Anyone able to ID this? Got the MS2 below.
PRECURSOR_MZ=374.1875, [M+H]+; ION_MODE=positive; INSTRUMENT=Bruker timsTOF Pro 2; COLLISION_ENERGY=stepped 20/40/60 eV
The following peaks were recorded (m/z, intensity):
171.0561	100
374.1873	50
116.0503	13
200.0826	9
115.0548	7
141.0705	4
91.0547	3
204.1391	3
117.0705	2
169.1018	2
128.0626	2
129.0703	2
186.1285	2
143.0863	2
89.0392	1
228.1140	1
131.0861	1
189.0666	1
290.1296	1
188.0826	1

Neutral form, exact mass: 373.1790. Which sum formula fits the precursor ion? C23H24N3O2+. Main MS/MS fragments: 204.1391 C13H18NO+; 200.0826 C11H10N3O+; 171.0561 C10H7N2O+; 141.0705 C11H9+; 116.0503 C8H6N+; 115.0548 C9H7+; 91.0547 C7H7+. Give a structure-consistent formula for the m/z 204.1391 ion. C13H18NO+. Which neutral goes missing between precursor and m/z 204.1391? C10H6N2O. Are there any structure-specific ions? 91.0547 = benzyl/tropylium. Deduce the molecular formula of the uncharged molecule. C23H23N3O2. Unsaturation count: 14. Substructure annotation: amide, benzene ring, pyrrolidine, pyrazole. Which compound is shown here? 5-phenyl-3-{3-phenyl-octahydropyrano[4,3-b]pyrrole-1-carbonyl}-1H-pyrazole. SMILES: C12COCCC1N(C(=O)c1cc(-c3ccccc3)[nH]n1)CC2c1ccccc1.
